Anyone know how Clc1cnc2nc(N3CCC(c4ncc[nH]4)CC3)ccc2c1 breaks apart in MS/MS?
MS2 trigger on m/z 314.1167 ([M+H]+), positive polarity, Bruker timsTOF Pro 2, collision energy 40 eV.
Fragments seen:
81.0458(9) [C4H5N2+]
106.0534(6) [C6H6N2+]
107.0609(10) [C6H7N2+]
109.0768(17) [C6H9N2+]
119.0609(9) [C7H7N2+]
120.0687(15) [C7H8N2+]
123.0925(8) [C7H11N2+]
133.0767(9) [C8H9N2+]
135.0922(100) [C8H11N2+]
165.0222(6) [C8H6ClN2+]
180.0330(20) [C8H7ClN3+]
192.0331(36) [C9H7ClN3+]
206.0496(12) [C10H9ClN3+]
218.0487(9) [C11H9ClN3+]
229.0533(7) [C13H10ClN2+]
244.0641(25) [C13H11ClN3+]
246.0784(6) [C13H13ClN3+]
271.0746(11) [C14H12ClN4+]
297.0900(8) [C16H14ClN4+]
314.1175(88) [C16H17ClN5+]
Ion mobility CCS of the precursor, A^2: 171.8
